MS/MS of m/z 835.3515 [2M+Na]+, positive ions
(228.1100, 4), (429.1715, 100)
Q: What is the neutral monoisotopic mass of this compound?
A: 406.1816
Q: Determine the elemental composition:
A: C20H24F2N4O3
Q: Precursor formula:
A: C40H48F4N8NaO6+
Q: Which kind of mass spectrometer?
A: Bruker timsTOF Pro 2
Q: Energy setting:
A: stepped 20/40/60 eV
Q: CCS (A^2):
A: 279.0
